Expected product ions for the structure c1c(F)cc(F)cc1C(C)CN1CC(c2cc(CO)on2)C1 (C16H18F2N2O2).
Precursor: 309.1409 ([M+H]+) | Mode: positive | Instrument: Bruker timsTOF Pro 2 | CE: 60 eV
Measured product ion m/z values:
BIG PEAKS (> 30 %)	127.036 [C7H5F2+]
MID-SIZE PEAKS (5–30 %)	101.020	107.030
SMALL PEAKS (≤ 5 %)	80.050	126.056 [C6H8NO2+]
CCS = 177.0
